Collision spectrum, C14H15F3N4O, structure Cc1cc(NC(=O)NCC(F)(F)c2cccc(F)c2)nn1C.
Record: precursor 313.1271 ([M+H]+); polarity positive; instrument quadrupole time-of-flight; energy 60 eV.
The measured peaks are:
ABUNDANT, 30-100%: m/z 138.067 [C6H8N3O+],110.072,109.045
LESS ABUNDANT, 5-30%: m/z 136.056 [C8H7FN+],135.048,134.041,123.043,112.088 [C5H10N3+],97.064,83.061 [C4H7N2+],83.029,69.046
Collision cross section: 174.1
